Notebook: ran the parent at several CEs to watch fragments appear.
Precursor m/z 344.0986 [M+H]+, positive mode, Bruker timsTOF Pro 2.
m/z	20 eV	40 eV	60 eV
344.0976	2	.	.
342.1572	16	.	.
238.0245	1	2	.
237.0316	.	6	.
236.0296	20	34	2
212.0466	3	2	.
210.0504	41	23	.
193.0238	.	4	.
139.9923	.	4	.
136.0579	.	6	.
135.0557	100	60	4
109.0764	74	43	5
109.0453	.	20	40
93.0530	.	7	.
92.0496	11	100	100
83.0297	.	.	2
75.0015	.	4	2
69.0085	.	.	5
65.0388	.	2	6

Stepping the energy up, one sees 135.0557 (C7H7N2O+) lose its lead to 92.0496 (C6H6N+).
Question: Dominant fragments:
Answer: 236.0296 C10H7FN3OS+; 210.0504 C9H9FN3S+; 135.0557 C7H7N2O+; 109.0764 C6H9N2+; 109.0453 C7H6F+; 92.0496 C6H6N+
Question: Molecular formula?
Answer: C16H14FN5OS
Question: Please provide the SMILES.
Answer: O=C(NCc1ccccn1)Nc1nnc(Cc2ccc(F)cc2)s1
